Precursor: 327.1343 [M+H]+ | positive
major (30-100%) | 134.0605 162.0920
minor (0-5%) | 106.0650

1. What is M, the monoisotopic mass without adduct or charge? 326.1267
2. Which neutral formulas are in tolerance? C18H18N2O4 (+1.1 ppm), C14H22F3O3P (+3.5 ppm), C13H24F2N2OS2 (-8.5 ppm), C10H19FN4O7 (+10.0 ppm); 56 CHNOPSFCl formulas within 10 ppm
3. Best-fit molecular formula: C18H18N2O4
4. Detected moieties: carboxylic acid, amide, benzene ring, pyridine
5. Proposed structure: O=C(O)c1cccc(C(=O)NC2CCCOC2c2ccncc2)c1
6. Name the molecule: 3-{[(2R,3S)-2-(pyridin-4-yl)oxan-3-yl]carbamoyl}benzoic acid
7. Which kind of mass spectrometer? Bruker timsTOF Pro 2
8. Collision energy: 40 eV
9. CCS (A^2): 179.2
